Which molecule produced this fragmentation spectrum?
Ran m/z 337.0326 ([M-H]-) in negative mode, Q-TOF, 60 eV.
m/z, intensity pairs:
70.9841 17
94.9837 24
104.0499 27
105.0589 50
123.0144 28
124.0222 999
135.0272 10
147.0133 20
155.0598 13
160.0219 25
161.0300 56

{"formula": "C14H14N2O4S2", "groups": "carboxylic acid; aniline nitrogen; sulfonamide; benzene ring; thiazole", "smiles": "s1c(S(=O)(=O)Nc2cccc(CC(=O)O)c2)cnc1C1CC1"}
